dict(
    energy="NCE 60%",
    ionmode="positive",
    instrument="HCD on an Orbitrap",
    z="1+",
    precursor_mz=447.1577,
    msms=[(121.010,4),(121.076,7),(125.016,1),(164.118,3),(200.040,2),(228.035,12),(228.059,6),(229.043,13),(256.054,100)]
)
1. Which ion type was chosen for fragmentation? [M+H]+
2. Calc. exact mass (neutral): 446.1525
3. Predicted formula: C23H22N6O2S
4. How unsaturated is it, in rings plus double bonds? 16
5. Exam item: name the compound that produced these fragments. 7-METHYL-5-{2-OXO-2-[4-(PYRIDIN-2-YL)PIPERAZIN-1-YL]ETHYL}-2-PHENYL-4H,5H-[1,3]THIAZOLO[4,5-D]PYRIDAZIN-4-ONE
6. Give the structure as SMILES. Cc1nn(CC(=O)N2CCN(c3ccccn3)CC2)c(=O)c2nc(-c3ccccc3)sc12
